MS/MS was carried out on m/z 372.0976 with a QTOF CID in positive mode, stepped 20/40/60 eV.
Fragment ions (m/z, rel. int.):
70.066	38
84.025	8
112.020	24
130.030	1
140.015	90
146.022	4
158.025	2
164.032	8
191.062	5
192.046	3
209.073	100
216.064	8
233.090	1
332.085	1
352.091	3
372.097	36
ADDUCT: [M+H]+
NEUTRAL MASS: 371.0893
PRECURSOR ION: C16H14F4N3O3+
FRAGMENTS: 352.091 C16H13F3N3O3+; 216.064 C10H9F3NO+; 191.062 C10H8FN2O+; 164.032 C6H5F3NO+; 140.015 C6H3FNO2+; 70.066 C4H8N+
NEUTRAL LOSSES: FH (hydrogen fluoride) to 352.091
DIAGNOSTIC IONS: 70.066 = pyrrolinium (proline/pyrrolidine immonium)
FORMULA: C16H13F4N3O3
RDBE: 10
GROUPS: amide; phenol; pyridine; pyrrolidine; trifluoromethyl; aryl fluoride
SMILES: O=C(c1cc(F)cnc1O)N1CCC(Oc2ccc(C(F)(F)F)cn2)C1
